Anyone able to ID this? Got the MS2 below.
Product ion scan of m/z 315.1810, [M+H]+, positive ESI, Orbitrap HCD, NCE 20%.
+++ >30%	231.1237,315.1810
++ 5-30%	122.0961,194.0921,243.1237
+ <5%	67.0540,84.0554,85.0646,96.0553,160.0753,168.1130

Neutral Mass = 314.1743
Precursor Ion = C17H23N4O2+
Fragments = 243.1237 C13H15N4O+, 231.1237 C12H15N4O+, 194.0921 C9H12N3O2+
Formula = C17H22N4O2
Rdbe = 9
Groups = urea; benzene ring; pyrazole
Smiles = Cc1ccc(NC(=O)Nc2cnn(C3CCOCC3)c2)cc1C
